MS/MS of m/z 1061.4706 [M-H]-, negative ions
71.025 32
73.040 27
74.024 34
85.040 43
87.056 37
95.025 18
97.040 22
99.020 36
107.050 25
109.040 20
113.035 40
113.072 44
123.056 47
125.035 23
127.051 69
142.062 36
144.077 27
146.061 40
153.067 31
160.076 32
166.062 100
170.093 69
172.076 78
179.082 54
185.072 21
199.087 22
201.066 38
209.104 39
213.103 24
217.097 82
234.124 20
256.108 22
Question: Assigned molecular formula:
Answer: C54H66N10O13
Question: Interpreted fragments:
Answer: 217.097 C12H13N2O2-; 179.082 C9H11N2O2-; 146.061 C9H8NO-
Question: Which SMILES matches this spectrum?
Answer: CC(NC(=O)C(Cc1ccccc1)NC(=O)C(CCC(N)=O)NC(=O)CNC(=O)C1CCCN1C(=O)C(Cc1ccccc1)NC(=O)C(N)Cc1ccc(O)cc1)C(=O)NC(Cc1ccccc1)C(=O)NC(CO)C(=O)O
Question: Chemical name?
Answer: chemerin C-terminal peptide
Question: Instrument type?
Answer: Orbitrap ID-X
Question: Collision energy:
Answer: NCE 60
